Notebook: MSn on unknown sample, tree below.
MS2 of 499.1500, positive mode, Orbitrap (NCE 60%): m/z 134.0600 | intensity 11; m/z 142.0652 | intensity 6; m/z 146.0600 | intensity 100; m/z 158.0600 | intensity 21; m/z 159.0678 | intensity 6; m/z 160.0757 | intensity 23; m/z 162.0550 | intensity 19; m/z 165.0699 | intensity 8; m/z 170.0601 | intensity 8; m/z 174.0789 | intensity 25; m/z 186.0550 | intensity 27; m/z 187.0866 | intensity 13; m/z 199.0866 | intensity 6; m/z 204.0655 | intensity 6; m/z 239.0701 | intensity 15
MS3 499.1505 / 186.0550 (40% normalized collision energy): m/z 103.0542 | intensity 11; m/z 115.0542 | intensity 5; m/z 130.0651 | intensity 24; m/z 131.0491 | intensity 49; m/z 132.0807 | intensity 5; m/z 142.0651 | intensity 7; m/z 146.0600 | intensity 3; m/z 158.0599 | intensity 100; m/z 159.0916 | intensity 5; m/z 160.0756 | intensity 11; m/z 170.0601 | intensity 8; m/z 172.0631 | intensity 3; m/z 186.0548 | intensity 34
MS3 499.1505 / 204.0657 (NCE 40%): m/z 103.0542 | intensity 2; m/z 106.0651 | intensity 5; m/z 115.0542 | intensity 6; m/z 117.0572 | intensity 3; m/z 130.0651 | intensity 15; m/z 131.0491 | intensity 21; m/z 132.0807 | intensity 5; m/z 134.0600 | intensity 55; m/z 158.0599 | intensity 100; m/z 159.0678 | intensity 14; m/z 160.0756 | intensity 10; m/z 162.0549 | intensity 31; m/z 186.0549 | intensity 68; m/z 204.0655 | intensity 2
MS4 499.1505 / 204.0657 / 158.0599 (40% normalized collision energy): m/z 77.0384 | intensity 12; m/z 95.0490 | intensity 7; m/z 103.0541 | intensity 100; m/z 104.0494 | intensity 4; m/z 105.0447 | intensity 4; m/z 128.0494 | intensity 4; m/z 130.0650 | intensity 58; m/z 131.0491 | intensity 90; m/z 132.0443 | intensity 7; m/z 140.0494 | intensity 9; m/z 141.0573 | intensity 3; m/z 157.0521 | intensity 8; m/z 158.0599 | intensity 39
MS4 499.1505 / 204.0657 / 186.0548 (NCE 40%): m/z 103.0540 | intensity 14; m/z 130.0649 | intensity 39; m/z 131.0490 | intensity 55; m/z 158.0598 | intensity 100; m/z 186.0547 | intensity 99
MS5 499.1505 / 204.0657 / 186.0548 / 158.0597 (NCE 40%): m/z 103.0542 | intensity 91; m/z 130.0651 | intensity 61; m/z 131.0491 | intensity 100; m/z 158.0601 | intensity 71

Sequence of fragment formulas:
C28H23N2O7+, minus C17H15NO5 gives C11H8NO2+
C28H23N2O7+, minus C17H13NO4 gives C11H10NO3+, minus CH2O2 gives C10H8NO+
C28H23N2O7+, minus C17H13NO4 gives C11H10NO3+, minus H2O gives C11H8NO2+, minus CO gives C10H8NO+
Adduct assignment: [M+H]+. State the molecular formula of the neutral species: C28H22N2O7. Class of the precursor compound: Neoflavonoids / Neoflavones. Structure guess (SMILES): c1(-c2cc(=O)oc3cc(OCC(=O)NC(Cc4c[nH]c5ccc(O)cc45)C(=O)O)ccc23)ccccc1. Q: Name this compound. EiM07-29406.
